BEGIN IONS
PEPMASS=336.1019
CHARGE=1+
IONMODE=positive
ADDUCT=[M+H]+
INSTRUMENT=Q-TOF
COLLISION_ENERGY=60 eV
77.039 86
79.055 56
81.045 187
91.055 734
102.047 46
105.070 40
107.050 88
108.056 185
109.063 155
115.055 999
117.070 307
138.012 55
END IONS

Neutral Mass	335.0940
Formula	C15H17N3O4S
Groups	carboxylic acid, sulfonamide, benzene ring, pyrimidine
Smiles	CC(C)(C(=O)O)c1ccc(S(=O)(=O)NCc2ncccn2)cc1
